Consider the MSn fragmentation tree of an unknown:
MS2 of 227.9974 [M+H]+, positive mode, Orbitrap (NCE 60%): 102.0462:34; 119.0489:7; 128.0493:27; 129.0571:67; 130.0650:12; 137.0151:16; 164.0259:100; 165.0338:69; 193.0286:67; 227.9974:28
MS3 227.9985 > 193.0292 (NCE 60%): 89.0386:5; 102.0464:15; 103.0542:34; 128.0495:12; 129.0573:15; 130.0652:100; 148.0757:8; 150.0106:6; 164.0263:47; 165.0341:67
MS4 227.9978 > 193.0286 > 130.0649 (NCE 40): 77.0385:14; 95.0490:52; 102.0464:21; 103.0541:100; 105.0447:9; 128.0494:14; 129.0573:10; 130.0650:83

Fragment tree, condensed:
C10H8Cl2NO+ -(Cl)-> C10H8ClNO+ -(CClO)-> C9H8N+
Q: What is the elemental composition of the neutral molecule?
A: C10H7Cl2NO
Q: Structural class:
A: Haloquinolines
Q: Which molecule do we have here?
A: Chlorquinaldol
Q: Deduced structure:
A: Cc1ccc2c(Cl)cc(Cl)c(O)c2n1
